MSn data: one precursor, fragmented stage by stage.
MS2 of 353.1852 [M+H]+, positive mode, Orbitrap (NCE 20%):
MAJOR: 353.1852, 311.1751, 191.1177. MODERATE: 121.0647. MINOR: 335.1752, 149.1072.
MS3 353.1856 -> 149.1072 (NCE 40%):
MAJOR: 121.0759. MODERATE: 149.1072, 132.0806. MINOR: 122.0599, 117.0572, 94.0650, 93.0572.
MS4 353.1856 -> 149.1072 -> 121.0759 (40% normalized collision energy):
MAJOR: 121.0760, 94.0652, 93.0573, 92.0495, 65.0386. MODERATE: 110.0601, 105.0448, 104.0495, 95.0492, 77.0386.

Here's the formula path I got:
C21H25N2O3+ -(C12H12O3)-> C9H13N2+ -(C2H4)-> C7H9N2+
Formula	C21H24N2O3
Smiles	COc1ccc(CCC(=O)Nc2ccc3c(c2)N(C(C)=O)CCC3)cc1
